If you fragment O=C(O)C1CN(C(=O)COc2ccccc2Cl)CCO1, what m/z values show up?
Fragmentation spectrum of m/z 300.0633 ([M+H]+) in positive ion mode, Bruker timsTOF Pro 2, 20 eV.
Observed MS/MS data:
86.061 ... 8 (C4H8NO+) | 98.060 ... 4 (C5H8NO+) | 127.064 ... 14 (C6H9NO2+) | 128.070 ... 9 (C6H10NO2+) | 131.058 ... 3 (C5H9NO3+) | 132.066 ... 6 (C5H10NO3+) | 141.011 ... 15 (C7H6ClO+) | 144.066 ... 24 (C6H10NO3+) | 173.070 ... 4 | 226.064 ... 10 (C11H13ClNO2+) | 254.058 ... 100 (C12H13ClNO3+) | 300.065 ... 68 (C13H15ClNO5+)
CCS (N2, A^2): 162.8
